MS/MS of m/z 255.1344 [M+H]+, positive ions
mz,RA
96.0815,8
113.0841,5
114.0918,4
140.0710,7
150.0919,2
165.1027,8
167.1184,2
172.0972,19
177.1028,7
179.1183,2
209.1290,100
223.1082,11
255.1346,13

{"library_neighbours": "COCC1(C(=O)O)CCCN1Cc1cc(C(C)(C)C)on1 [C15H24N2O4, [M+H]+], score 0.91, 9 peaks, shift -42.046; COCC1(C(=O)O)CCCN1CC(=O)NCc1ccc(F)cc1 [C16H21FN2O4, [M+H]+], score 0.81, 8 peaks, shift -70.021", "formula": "C12H18N2O4", "fragments": "223.1082 C11H15N2O3+; 209.1290 C11H17N2O2+; 177.1028 C10H13N2O+; 172.0972 C8H14NO3+; 165.1027 C9H13N2O+; 140.0710 C7H10NO2+; 113.0841 C6H11NO+; 96.0815 C6H10N+", "neutral_losses": "CH4O (methanol) to 223.1082, CH2O2 (formic acid (or H2O + CO)) to 209.1290", "groups": "carboxylic acid, methoxy, tertiary amine, pyrrolidine", "name": "2-(methoxymethyl)-1-[(5-methyl-1,2-oxazol-3-yl)methyl]pyrrolidine-2-carboxylic acid", "smiles": "COCC1(C(=O)O)CCCN1Cc1cc(C)on1", "instrument": "Bruker timsTOF Pro 2", "collision_energy": "20 eV", "ccs": "155.1"}
